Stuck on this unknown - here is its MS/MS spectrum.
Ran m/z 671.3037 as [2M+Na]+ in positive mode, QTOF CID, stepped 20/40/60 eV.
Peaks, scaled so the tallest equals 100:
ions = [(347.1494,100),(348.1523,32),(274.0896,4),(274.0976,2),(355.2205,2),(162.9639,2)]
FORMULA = C18H20N4O2
SMILES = CNC(=O)CC1(O)CCCN(c2c(C#N)cnc3ccccc23)C1
